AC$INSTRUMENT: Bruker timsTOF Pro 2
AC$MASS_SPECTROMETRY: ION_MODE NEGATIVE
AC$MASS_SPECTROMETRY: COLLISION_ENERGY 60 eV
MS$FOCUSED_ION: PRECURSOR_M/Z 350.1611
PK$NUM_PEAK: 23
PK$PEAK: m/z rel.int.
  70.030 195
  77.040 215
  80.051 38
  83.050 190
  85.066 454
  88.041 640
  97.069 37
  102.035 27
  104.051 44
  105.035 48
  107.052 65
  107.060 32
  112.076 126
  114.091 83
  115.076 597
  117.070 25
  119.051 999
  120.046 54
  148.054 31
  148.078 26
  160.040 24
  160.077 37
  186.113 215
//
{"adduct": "[M-H]-", "formula": "C18H25NO6", "smiles": "COc1ccc(CNC(=O)C(C)OCC2CCCCO2)cc1C(=O)O"}
